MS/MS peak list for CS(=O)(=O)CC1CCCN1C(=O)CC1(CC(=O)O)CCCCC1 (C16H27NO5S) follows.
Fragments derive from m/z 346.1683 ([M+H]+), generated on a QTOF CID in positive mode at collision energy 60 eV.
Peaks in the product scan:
STRONG, 30-100%: 70.066 [C4H8N+]	81.071 [C6H9+]	84.081 [C5H10N+]	95.017 [C2H7O2S+]	95.086 [C7H11+]	123.081 [C8H11O+]	164.075 [C6H14NO2S+]. MEDIUM, 5-30%: 77.040	79.055 [C6H7+]	91.055	93.070 [C7H9+]	105.071 [C8H9+]	109.102 [C8H13+]	119.086 [C9H11+]	178.124 [C11H16NO+]. WEAK, 0-5%: 81.035 [C5H5O+].
Collision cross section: 174.9
